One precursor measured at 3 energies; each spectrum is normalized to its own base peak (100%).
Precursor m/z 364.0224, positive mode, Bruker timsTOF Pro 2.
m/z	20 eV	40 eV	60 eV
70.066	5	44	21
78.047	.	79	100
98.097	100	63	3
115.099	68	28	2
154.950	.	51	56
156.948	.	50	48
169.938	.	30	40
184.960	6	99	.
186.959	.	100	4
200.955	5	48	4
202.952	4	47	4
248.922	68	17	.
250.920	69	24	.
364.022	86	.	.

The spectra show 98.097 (C6H12N+) as the strongest signal at low energy, with 78.047 (C6H6+) taking its place at high energy.
1. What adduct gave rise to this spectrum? [M+H]+
2. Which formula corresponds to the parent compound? C13H18BrNO4S
3. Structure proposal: O=S(=O)(c1ccc(OC)c(Br)c1)N1CC(C)OC(C)C1
